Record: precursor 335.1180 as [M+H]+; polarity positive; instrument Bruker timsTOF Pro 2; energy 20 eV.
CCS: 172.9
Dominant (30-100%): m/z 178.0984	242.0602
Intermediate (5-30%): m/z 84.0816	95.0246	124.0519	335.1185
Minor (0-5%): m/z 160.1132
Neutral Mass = 334.1100
Formula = C15H18N4O3S
Precursor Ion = C15H19N4O3S+
Smiles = O=C(c1cc[nH]n1)N1CCCC(S(=O)(=O)Nc2ccccc2)C1
Name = N-phenyl-1-(1H-pyrazole-3-carbonyl)piperidine-3-sulfonamide
